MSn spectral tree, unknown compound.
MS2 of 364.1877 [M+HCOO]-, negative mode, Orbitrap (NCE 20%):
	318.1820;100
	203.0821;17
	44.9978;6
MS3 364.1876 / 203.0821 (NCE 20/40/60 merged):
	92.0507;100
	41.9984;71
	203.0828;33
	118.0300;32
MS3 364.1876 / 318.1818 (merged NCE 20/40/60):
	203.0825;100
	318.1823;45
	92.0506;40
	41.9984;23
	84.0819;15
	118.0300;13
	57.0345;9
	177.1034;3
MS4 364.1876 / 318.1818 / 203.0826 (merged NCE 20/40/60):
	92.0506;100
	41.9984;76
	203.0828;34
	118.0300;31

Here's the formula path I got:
C18H26N3O5-, minus C7H15NO3 gives C11H11N2O2-
C18H26N3O5-, minus CH2O2 gives C17H24N3O3-, minus C6H13NO gives C11H11N2O2-
{"formula": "C17H25N3O3", "smiles": "CCCNC(=O)c1cccc(NC(=O)N2CCOCC(C)C2)c1"}
